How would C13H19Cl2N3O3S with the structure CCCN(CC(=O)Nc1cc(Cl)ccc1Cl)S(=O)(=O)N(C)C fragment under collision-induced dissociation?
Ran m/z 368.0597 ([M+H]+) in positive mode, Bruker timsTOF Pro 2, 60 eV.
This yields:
++ 5-30%:
72.0807, 123.9952, 125.0021, 153.0219, 173.9878
+++ >30%:
108.0117, 132.9612, 159.9723
